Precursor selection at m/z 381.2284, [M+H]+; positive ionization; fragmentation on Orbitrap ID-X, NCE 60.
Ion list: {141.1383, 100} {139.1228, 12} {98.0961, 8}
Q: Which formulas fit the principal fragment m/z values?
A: 141.1383 C8H17N2+; 139.1228 C8H15N2+; 98.0961 C6H12N+
Q: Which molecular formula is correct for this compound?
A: C22H28N4O2
Q: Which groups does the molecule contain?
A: tertiary amine, urea, benzene ring, pyridine, piperidine, piperazine
Q: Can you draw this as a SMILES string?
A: O=C(NCc1ccc(Cn2ccccc2=O)cc1)N1CCN2CCCCC2C1
Q: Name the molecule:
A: N-({4-[(2-oxo-1,2-dihydropyridin-1-yl)methyl]phenyl}methyl)-octahydro-1H-pyrido[1,2-a]pyrazine-2-carboxamide
